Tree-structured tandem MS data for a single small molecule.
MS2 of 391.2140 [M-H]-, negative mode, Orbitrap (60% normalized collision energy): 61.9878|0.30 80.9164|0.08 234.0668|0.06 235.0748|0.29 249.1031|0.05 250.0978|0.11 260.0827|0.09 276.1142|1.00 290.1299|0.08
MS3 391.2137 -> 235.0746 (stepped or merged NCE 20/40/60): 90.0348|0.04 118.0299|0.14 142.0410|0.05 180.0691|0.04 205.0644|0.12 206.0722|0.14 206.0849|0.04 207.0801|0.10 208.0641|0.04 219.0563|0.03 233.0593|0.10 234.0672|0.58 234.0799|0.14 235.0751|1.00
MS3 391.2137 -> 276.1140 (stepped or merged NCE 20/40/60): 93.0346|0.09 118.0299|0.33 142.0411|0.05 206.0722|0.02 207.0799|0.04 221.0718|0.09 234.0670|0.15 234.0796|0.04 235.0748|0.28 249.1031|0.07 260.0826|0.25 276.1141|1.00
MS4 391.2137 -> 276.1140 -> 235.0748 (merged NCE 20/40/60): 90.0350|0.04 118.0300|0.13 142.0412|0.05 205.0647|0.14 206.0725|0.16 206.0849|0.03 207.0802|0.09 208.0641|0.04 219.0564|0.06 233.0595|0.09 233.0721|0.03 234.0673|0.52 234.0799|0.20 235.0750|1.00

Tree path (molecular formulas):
C23H27N4O2- -(C9H18NO)-> C14H9N3O-
C23H27N4O2- -(C6H13NO)-> C17H14N3O- -(C3H5)-> C14H9N3O-
formula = C23H28N4O2
smiles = CCC(CN1CCOCC1)Nc1nc(-c2ccc(OC)cc2)nc2ccccc12
name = 2-(4-METHOXYPHENYL)-N-[1-(MORPHOLIN-4-YL)BUTAN-2-YL]QUINAZOLIN-4-AMINE
